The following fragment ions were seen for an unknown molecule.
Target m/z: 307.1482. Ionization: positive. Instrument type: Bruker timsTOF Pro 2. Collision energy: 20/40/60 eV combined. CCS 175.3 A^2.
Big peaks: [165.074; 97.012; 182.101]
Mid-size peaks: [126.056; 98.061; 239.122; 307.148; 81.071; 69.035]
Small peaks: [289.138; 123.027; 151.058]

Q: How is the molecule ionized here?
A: [M+H]+
Q: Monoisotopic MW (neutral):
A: 306.1402
Q: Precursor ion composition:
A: C16H23N2O2S+
Q: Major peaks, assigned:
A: 182.101 C10H16NS+, 165.074 C10H13S+, 126.056 C6H8NO2+, 98.061 C5H8NO+, 97.012 C5H5S+
Q: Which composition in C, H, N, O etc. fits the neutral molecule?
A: C16H22N2O2S
Q: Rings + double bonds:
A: 7
Q: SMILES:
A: c1csc(C2(CNC(=O)CNC(=O)C3CC3)CCCC2)c1
